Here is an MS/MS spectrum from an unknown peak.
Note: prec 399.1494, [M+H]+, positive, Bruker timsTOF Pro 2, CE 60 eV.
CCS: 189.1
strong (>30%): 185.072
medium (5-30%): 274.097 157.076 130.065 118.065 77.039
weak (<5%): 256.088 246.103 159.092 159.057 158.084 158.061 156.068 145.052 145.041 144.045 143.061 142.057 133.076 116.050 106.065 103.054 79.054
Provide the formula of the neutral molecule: C20H22N4O3S
Annotated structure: Cc1ccc(NC(=O)c2cnn(-c3ccccc3)c2C)cc1S(=O)(=O)N(C)C
